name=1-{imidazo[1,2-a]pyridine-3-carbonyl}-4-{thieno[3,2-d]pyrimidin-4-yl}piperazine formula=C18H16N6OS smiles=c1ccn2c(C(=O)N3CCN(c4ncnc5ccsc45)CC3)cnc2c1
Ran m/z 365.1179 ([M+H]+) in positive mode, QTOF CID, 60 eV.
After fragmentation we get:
Intense (above 30% of base peak): 145.041
Moderate (5-30%): 90.035,117.046,151.034,204.060
Faint (below 5%): 119.062,135.002,178.044
Ion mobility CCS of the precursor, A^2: 188.0
